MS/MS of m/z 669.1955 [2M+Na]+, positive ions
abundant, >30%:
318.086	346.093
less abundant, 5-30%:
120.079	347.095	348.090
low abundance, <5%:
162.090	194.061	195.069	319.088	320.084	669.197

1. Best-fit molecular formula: C11H16F3N5OS
2. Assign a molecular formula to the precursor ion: C22H32F6N10NaO2S2+
3. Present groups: amide; thioether; piperidine; trifluoromethyl
4. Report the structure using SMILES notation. CC1CCCCN1C(=O)CSc1nnnn1CC(F)(F)F
5. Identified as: 1-(2-methylpiperidin-1-yl)-2-{[1-(2,2,2-trifluoroethyl)-1H-1,2,3,4-tetrazol-5-yl]sulfanyl}ethan-1-one
6. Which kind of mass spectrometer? Bruker timsTOF Pro 2
7. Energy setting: stepped 20/40/60 eV
8. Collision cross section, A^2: 242.6
